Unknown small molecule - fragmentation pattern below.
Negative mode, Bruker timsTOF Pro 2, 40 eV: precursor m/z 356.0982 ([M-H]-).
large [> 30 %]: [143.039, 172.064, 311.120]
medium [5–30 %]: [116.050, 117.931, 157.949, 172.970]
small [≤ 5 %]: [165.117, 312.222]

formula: C15H24BrN3O2
smiles: CCc1n[nH]c(C(=O)NC(CCO)C2CCCCC2)c1Br
name: 4-bromo-N-(1-cyclohexyl-3-hydroxypropyl)-3-ethyl-1H-pyrazole-5-carboxamide
